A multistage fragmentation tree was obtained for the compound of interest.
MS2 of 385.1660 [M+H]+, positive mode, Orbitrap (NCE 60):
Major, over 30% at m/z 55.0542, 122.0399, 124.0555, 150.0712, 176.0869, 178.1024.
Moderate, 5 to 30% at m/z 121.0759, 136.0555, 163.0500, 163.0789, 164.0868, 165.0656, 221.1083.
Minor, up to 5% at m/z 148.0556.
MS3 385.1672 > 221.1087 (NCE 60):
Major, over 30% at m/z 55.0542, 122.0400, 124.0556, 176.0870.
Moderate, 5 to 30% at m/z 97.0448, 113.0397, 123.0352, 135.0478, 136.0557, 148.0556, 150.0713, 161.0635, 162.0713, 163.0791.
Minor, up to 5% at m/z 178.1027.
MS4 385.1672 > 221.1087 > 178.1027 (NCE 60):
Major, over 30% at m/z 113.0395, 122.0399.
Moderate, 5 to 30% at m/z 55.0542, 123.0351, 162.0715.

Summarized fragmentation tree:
C20H22FN4O3+ -(C8H8N2O2)-> C12H14FN2O+ -(CHNO)-> C11H13FN+
1. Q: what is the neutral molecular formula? C20H21FN4O3
2. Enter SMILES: c1(=O)oc2cc(NC(=O)NCC3CCN(c4ccc(F)cc4)C3)ccc2n1C
